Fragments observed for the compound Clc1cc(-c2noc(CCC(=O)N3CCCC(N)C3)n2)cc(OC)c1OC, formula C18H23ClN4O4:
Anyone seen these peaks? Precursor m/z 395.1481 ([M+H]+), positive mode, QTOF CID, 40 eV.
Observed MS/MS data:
{mz[84.0810]=100 <C5H10N+>, mz[100.0394]=9, mz[138.0916]=30 <C8H12NO+>, mz[165.1027]=32, mz[166.0869]=29, mz[183.1132]=30, mz[232.0845]=24, mz[260.0802]=18}
Ion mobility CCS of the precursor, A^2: 188.9
